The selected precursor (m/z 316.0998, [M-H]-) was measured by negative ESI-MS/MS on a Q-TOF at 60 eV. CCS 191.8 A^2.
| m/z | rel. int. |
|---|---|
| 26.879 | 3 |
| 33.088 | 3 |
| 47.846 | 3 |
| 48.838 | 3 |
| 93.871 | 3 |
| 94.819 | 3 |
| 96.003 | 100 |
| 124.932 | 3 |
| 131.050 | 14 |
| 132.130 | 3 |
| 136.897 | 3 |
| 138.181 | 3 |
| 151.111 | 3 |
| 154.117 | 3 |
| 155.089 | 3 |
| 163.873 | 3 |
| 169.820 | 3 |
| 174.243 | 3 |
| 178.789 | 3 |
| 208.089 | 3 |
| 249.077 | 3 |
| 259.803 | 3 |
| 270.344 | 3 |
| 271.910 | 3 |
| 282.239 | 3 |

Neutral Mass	317.1086
Candidate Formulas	C14H21Cl2N3O (+2.9 ppm), C15H18F3NOS (+3.0 ppm), C17H19NO3S (-4.7 ppm), C11H21ClFNO6 (+9.2 ppm); 52 CHNOPSFCl formulas within 10 ppm
Formula	C17H19NO3S
Fragments	131.050 C9H7O-, 96.003 C5H4S-
Groups	carboxylic acid, amide, benzene ring, thiophene
Smiles	CC(Cc1cccs1)NC(=O)CCc1ccc(C(=O)O)cc1
